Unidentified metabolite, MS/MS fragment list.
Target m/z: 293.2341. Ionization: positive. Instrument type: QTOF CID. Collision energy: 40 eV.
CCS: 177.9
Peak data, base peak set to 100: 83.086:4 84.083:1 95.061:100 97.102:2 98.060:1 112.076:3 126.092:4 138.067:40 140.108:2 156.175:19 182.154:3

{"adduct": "[M+H]+", "formula": "C16H28N4O", "smiles": "CC(C)CCC1CCCCN1C(=O)NCc1nccn1C"}
